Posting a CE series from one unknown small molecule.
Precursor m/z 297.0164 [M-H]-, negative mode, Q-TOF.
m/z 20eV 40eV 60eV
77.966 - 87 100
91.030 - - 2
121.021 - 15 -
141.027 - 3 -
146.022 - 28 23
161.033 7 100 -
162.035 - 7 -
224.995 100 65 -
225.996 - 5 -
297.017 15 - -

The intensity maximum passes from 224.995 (C6H4F3N2O2S-) at low energy to 77.966 (NO2S-) at high energy.
fragments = 224.995 C6H4F3N2O2S-, 146.022 C6H3F3N-, 77.966 NO2S-
formula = C9H9F3N2O4S
smiles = O=C(O)CCNS(=O)(=O)c1cccnc1C(F)(F)F
